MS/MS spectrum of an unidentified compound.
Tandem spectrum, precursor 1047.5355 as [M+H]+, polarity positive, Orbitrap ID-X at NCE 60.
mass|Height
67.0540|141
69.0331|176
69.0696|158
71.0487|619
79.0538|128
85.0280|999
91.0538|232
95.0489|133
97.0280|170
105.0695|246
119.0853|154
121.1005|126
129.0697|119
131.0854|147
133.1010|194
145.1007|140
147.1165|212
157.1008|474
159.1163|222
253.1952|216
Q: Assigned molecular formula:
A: C51H82O22
Q: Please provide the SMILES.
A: CC1=C(CCC(C)COC2OC(CO)C(O)C(O)C2O)OC2CC3C4CC=C5CC(OC6OC(CO)C(O)C(OC7OC(CO)C(O)C(O)C7O)C6OC6OC(C)C(O)C(O)C6O)CCC5(C)C4CCC3(C)C12
Q: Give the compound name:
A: Pseudoprotogracillin
Q: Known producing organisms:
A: Dioscorea futschauensis
